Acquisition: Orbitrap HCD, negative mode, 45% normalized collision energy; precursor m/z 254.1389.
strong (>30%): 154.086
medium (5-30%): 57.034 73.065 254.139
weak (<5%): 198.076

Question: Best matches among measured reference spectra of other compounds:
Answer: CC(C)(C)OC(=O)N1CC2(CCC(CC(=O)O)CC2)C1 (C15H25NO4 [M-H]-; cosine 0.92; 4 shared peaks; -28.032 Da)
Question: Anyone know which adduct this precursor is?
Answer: [M-H]-
Question: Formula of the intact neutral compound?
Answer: C13H21NO4
Question: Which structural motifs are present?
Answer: carboxylic acid, carbamate, piperidine
Question: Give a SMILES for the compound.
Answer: CC(C)(C)OC(=O)N1CC2CCC(C1)C2C(=O)O
